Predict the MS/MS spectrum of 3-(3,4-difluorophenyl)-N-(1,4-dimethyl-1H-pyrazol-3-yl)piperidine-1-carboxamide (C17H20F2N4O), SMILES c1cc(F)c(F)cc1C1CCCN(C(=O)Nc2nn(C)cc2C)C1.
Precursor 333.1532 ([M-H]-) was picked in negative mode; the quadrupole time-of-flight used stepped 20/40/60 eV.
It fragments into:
strong (>30%): 110.0726 [C5H8N3-] 333.1534 [C17H19F2N4O-]
medium (5-30%): 95.0493 [C6H7O-] 127.0367 [C7H5F2-]
weak (<5%): 174.0726 [C11H9FN-]
Ion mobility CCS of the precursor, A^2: 180.6
